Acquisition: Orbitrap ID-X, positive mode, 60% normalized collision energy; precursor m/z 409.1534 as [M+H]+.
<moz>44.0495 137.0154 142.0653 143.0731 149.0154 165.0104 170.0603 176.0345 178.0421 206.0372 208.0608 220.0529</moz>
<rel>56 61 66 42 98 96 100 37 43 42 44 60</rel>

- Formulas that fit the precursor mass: C13H22ClF5N6O (-0.6 ppm), C14H29FO10S (-1.0 ppm), C20H25ClN2O5 (+2.3 ppm); 86 CHNOPSFCl formulas within 5 ppm
- Deduce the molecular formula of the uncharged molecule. C20H25ClN2O5
- Peak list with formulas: 220.0529 C12H11ClNO+; 170.0603 C11H8NO+; 142.0653 C10H8N+
- So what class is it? Hydropyridines
- Substructure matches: ester, methoxy, primary amine, benzene ring, aryl chloride
- Structure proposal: CCOC(=O)C1=C(COCCN)NC(C)=C(C(=O)OC)C1c1ccccc1Cl
- Any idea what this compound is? Levamlodipine
